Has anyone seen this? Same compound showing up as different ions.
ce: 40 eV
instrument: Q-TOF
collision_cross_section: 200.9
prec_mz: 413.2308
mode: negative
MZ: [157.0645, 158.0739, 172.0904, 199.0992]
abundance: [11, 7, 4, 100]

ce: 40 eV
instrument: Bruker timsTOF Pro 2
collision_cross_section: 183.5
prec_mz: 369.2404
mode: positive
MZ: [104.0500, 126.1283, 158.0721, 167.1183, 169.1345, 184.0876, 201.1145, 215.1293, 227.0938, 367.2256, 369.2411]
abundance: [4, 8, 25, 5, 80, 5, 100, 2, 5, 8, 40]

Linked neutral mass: 368.2326 from 413.2308 as [M+HCOO]-, 368.2331 from 369.2404 as [M+H]+
formula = C20H28N6O
fragments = from the [M+HCOO]- precursor, 199.0992 C11H11N4-, 158.0739 C9H8N3-
smiles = CN1CCC(CCNC(=O)N2CCn3c(nnc3-c3ccccc3)C2)CC1
